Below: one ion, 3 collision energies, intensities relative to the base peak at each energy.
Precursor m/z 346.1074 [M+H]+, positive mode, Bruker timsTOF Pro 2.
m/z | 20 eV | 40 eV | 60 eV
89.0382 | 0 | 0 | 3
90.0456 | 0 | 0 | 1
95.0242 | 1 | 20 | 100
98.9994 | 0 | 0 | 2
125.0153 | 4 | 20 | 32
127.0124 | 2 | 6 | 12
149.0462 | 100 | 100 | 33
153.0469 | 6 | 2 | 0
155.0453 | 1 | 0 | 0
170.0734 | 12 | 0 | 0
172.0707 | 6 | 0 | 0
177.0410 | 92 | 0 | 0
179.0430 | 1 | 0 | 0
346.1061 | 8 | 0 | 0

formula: C16H16ClN5O2
smiles: CC(Cc1cccc(Cl)c1)NC(=O)Cn1ncn2nccc2c1=O
